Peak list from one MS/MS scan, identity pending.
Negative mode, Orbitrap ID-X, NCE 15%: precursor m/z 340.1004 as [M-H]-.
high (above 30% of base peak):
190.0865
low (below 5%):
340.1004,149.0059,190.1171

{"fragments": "190.0865 C11H12NO2-", "formula": "C19H19NO3S", "smiles": "Cc1ccc(C(=O)NCC(O)c2cc(-c3ccco3)cs2)c(C)c1"}
